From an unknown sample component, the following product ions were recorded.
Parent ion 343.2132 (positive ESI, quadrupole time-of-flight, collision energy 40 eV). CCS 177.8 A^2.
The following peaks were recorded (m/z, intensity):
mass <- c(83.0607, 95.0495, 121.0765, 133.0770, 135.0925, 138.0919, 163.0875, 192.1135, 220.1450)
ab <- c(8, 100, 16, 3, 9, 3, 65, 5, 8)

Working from [M+H]+: M = 343.2132 - 1.0073 = 342.2059 Da.
Considering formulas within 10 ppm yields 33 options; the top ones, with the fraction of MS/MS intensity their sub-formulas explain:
C19H26N4O2 +1.0 ppm, 100%
C16H27FN4O3 -2.3 ppm, 100%
C12H23FN10O +5.5 ppm, 100%
C16H30N4O2S -8.8 ppm, 100%
Equal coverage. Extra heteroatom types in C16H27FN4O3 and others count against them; C19H26N4O2 stands (+1.0 ppm, RDBE 9).
Fragments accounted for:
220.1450 C12H18N3O+, loss of C7H9NO
163.0875 C9H11N2O+, loss of C10H16N2O
135.0925 C8H11N2+, loss of C11H16N2O2
121.0765 C7H9N2+, loss of C12H18N2O2
95.0495 C6H7O+, loss of C13H20N4O
Fragment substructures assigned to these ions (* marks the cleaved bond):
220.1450 *C1CCC(=O)N(C2CC2)C1c1nccn1C
95.0495 *Cc1ccc(C)o1
Solution: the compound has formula C19H26N4O2 and SMILES Cc1ccc(CNCC2CCC(=O)N(C3CC3)C2c2nccn2C)o1.
